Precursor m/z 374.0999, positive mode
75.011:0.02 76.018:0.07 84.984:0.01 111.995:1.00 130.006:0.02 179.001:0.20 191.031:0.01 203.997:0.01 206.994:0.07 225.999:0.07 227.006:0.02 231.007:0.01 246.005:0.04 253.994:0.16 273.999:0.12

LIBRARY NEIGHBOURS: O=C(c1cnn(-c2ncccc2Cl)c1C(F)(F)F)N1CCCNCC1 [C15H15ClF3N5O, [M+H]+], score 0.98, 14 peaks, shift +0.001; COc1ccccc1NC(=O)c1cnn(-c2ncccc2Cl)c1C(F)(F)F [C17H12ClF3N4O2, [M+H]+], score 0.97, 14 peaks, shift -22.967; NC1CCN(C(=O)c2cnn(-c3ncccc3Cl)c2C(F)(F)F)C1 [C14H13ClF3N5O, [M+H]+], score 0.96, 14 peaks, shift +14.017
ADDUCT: [M+H]+
FORMULA: C15H15ClF3N5O
RDBE: 9
SMILES: NC1CCN(C(=O)c2cnn(-c3ncccc3Cl)c2C(F)(F)F)CC1
INSTRUMENT: Bruker timsTOF Pro 2
COLLISION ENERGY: 60 eV
CCS: 177.7
